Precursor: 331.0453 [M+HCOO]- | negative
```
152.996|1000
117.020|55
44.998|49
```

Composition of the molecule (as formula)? C10H11ClN4O4. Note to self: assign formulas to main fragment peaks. 117.020 C4H5O4-. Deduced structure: OCC1OC(n2cnc3c(Cl)ncnc32)C(O)C1O. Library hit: 6-Chloropurine riboside. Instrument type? Orbitrap ID-X. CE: 60% (normalized).
